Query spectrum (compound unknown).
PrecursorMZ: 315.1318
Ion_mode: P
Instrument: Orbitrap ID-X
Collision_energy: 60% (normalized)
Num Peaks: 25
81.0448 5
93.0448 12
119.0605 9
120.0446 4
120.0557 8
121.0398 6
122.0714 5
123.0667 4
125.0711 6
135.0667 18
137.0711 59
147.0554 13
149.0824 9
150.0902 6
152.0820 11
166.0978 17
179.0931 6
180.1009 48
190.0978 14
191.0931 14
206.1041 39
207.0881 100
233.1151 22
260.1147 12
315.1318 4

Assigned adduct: [M+H]+. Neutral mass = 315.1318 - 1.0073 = 314.1245 Da.
With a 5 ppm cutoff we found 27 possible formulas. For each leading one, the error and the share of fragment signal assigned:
C13H14N8O2 +1.8 ppm, 100%
C10H15FN8O3 -1.9 ppm, 100%
C13H22N4OS2 +3.2 ppm, 64%
C11H19N6O3P -3.5 ppm, 100%
C12H19ClN6O2 -4.1 ppm, 93%
Parsimony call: C13H14N8O2 (+1.8 ppm, RDBE 11) beats C10H15FN8O3, which covers the fragments equally but needs more heteroatom kinds.
How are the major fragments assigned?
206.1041 C9H12N5O+, loss of C4H3N3O
166.0978 C8H12N3O+, loss of C5H3N5O
152.0820 C7H10N3O+, loss of C6H5N5O
147.0554 C8H7N2O+, loss of C5H8N6O
135.0667 C6H7N4+, loss of C7H8N4O2
122.0714 C6H8N3+, loss of C7H7N5O2
121.0398 C6H5N2O+, loss of C7H10N6O
120.0557 C6H6N3+, loss of C7H9N5O2
119.0605 C7H7N2+, loss of C6H8N6O2
Interpreted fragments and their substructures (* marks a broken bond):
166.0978 *c1cc(N2CCOCC2)ncn1
The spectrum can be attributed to Molidustat, C13H14N8O2, O=c1c(-n2ccnn2)c[nH]n1-c1cc(N2CCOCC2)ncn1.
